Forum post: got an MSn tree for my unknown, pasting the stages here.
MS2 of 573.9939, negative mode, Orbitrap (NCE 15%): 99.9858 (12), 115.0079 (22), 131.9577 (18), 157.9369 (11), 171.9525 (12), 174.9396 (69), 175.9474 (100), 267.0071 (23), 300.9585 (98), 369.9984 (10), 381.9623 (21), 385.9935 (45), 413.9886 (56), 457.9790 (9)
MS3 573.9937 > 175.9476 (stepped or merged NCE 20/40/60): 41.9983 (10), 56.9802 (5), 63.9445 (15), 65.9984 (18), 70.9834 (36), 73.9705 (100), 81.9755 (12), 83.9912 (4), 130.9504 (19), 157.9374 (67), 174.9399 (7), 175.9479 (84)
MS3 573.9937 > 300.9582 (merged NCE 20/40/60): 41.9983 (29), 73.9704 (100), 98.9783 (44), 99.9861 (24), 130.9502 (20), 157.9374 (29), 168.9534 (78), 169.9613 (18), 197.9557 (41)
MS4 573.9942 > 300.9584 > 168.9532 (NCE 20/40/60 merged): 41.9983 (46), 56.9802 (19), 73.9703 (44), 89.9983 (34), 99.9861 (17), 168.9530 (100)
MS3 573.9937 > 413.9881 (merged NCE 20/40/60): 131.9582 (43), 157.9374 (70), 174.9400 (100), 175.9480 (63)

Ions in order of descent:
C17H16N7O8S4- -(C13H14N6O5S2)-> C4H2NO3S2-
Ion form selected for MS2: [M-H]-
Chemical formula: C17H17N7O8S4
Class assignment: Organoheterocyclic compounds > Lactams > Beta lactams
Top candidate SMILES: COC1(NC(=O)C2SC(=C(C(N)=O)C(=O)O)S2)C(=O)N2C(C(=O)O)=C(CSc3nnnn3C)CSC21
Assigned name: cefotetan
